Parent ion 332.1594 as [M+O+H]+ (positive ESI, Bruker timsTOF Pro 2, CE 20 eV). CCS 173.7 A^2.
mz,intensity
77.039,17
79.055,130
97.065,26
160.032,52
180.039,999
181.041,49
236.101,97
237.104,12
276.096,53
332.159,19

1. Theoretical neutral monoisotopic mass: 315.1583
2. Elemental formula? C17H21N3O3
3. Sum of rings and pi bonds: 9
4. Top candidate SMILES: C1CCC(O)C(=O)N(Cc2nc(-c3ccc(CC)cc3)no2)C1
